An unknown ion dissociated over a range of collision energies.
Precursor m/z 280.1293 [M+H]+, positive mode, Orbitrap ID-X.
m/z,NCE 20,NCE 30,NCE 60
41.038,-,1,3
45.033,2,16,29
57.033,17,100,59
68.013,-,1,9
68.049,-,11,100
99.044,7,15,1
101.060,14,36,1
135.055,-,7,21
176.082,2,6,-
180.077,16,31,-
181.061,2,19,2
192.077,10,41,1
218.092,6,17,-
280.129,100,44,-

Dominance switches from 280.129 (C13H18N3O4+) to 68.049 (C4H6N+) across the collision energy range.
Question: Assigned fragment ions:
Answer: 218.092 C11H12N3O2+; 192.077 C9H10N3O2+; 180.077 C8H10N3O2+; 135.055 C7H7N2O+; 101.060 C5H9O2+; 99.044 C5H7O2+; 68.049 C4H6N+; 57.033 C3H5O+
Question: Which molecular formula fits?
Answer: C13H17N3O4
Question: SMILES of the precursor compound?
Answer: O=C(NCC1COCCO1)c1cc(=O)[nH]c(C2CC2)n1
